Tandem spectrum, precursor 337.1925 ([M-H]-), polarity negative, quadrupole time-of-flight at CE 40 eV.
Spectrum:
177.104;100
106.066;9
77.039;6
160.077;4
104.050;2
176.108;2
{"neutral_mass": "338.1994", "precursor_ion": "C21H25N2O2-", "fragments": "177.104 C10H13N2O-; 160.077 C10H10NO-; 106.066 C7H8N-; 77.039 C6H5-", "formula": "C21H26N2O2", "rdbe": "10", "groups": "amide, benzene ring", "smiles": "CCc1ccc(CCC(=O)NC(C)C(=O)NCc2ccccc2)cc1"}
